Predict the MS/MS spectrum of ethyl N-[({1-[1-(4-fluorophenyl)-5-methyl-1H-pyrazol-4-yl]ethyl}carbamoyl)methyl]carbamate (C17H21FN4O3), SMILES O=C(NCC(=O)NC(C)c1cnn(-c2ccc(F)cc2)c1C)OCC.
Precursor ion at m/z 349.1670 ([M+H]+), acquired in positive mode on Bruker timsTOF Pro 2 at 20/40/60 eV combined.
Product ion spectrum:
95.0291 82 C6H4F+
136.0565 176
161.0642 33
162.0716 34
176.0880 38
177.0833 49 C10H10FN2+
187.0675 39 C11H8FN2+
188.0750 23 C11H9FN2+
203.0989 999 C12H12FN2+
